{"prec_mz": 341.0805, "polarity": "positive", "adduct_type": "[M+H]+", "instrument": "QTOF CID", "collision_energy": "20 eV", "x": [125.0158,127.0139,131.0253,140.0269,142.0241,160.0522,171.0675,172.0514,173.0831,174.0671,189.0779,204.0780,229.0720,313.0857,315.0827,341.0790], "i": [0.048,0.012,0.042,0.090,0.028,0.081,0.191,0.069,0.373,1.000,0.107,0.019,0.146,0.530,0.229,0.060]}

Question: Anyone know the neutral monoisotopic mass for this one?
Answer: 340.0727
Question: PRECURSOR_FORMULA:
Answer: C17H14ClN4O2+
Question: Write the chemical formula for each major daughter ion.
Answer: 313.0857 C16H14ClN4O+; 229.0720 C11H9N4O2+; 189.0779 C9H9N4O+; 174.0671 C9H8N3O+; 140.0269 C7H7ClN+
Question: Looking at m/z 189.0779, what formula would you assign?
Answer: C9H9N4O+
Question: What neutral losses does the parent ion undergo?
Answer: CO (carbon monoxide) to 313.0857
Question: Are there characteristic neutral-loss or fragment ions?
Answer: 125.0158 = chlorobenzyl
Question: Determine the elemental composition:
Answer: C17H13ClN4O2
Question: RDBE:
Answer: 13
Question: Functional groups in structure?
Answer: amide, lactam, nitrile, benzene ring, pyridine, piperazine, aryl chloride
Question: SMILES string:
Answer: N#Cc1ccc(C(=O)N2CCNC(=O)C2c2ccccc2Cl)nc1
